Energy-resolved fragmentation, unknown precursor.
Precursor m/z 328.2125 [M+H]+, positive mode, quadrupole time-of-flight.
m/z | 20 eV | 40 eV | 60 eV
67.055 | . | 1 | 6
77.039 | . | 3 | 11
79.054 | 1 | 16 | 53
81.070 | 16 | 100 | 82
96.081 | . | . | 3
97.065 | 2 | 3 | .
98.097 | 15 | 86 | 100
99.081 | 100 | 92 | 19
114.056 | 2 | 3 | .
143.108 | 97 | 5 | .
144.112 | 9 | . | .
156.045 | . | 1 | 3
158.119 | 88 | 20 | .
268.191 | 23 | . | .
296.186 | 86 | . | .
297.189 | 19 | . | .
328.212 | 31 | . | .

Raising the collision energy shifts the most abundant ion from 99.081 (C6H11O+) to 98.097 (C6H12N+).
{"fragments": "296.186 C16H26NO4+, 268.191 C15H26NO3+, 158.119 C8H16NO2+, 143.108 C8H15O2+, 99.081 C6H11O+, 98.097 C6H12N+, 81.070 C6H9+, 79.054 C6H7+", "formula": "C17H29NO5", "smiles": "COC(=O)C1(N(C)C(=O)C(C)OCC2CCCCO2)CCCC1"}
